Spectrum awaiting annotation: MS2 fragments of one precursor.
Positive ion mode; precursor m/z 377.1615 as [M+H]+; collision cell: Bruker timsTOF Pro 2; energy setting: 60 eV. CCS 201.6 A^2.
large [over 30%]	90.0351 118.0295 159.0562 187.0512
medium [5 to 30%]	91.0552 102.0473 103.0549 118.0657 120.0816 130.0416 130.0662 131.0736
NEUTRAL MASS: 376.1535
PRECURSOR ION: C21H21N4O3+
FRAGMENTS: 187.0512 C10H7N2O2+; 159.0562 C9H7N2O+; 118.0295 C7H4NO+; 103.0549 C8H7+; 90.0351 C6H4N+
FORMULA: C21H20N4O3
RDBE: 14
GROUPS: amide, lactam, benzene ring
SMILES: Cc1ccc(N2CCC(NC(=O)c3cccc(-c4nnc(C)o4)c3)C2=O)cc1
NAME: 3-(5-methyl-1,3,4-oxadiazol-2-yl)-N-[1-(4-methylphenyl)-2-oxopyrrolidin-3-yl]benzamide
